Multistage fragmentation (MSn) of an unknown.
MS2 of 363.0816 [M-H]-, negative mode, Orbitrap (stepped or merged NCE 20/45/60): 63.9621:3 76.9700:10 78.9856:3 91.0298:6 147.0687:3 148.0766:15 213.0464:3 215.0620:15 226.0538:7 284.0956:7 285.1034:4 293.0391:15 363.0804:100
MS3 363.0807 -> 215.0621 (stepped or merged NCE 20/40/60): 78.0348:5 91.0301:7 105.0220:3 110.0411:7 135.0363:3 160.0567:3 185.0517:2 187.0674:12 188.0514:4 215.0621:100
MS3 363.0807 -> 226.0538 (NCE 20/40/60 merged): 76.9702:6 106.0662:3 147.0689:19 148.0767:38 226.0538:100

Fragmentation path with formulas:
C17H16FN2O4S- -(C5H8O3S)-> C12H8FN2O-
C17H16FN2O4S- -(C7H4FNO)-> C10H12NO3S-
FORMULA	C17H17FN2O4S
SMILES	CC1(C)Oc2cc(NS(C)(=O)=O)ccc2N(c2ccc(F)cc2)C1=O
